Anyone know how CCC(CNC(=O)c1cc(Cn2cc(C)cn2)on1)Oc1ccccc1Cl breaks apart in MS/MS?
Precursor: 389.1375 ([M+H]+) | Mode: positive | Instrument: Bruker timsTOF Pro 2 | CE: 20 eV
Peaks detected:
high (over 30%): 164.083 [C8H10N3O+],261.135 [C13H17N4O2+] | mid (5 to 30%): 179.083,219.089,389.139 [C19H22ClN4O3+] | low (up to 5%): 95.061 [C5H7N2+],207.088 [C9H11N4O2+]
CCS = 196.4
